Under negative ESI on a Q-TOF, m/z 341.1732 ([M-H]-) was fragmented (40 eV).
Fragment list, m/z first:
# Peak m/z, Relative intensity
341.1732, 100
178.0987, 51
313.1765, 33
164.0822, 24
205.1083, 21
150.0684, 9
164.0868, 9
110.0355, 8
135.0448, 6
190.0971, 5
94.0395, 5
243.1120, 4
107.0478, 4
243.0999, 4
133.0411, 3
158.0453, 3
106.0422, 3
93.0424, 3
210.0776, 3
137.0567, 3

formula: C17H22N6O2
name: 1-cyclopropyl-3-{3-[2-(dimethylamino)-6-hydroxypyrimidin-4-yl]pyrrolidin-1-yl}-1,2-dihydropyrazin-2-one
smiles: CN(C)c1nc(O)cc(C2CCN(c3nccn(C4CC4)c3=O)C2)n1
